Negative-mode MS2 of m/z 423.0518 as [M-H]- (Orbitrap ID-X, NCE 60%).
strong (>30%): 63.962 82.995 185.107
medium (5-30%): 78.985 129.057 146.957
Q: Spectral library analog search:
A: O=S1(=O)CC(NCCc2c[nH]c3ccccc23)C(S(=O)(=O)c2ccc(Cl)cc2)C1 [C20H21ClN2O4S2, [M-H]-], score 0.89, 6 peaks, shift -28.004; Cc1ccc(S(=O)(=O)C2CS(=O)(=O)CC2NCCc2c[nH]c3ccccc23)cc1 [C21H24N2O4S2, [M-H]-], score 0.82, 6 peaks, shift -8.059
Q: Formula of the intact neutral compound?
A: C18H20N2O4S3
Q: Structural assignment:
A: O=S1(=O)CC(NCCc2c[nH]c3ccccc23)C(S(=O)(=O)c2cccs2)C1
